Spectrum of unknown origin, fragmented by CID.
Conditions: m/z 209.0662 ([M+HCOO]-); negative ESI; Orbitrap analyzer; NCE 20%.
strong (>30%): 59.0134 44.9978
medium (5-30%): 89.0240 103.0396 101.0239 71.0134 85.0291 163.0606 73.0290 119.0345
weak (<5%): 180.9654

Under [M+HCOO]-, neutral M equals 209.0662 - 44.9982 = 164.0680 Da.
Within 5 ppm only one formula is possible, C6H12O5, with an error of -2.9 ppm and RDBE 1.
Main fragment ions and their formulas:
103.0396 C4H7O3-, loss of C3H6O4
101.0239 C4H5O3-, loss of C3H8O4
89.0240 C3H5O3-, loss of C4H8O4
85.0291 C4H5O2-, loss of C3H8O5
71.0134 C3H3O2-, loss of C4H10O5
59.0134 C2H3O2-, loss of C5H10O5; acetate or sugar cross-ring ion
44.9978 CHO2-, loss of C6H12O5
The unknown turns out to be alpha-L-Rhamnose; its formula is C6H12O5 and its SMILES is CC1OC(O)C(O)C(O)C1O.
The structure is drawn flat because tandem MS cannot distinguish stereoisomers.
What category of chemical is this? Carbohydrates and carbohydrate conjugates
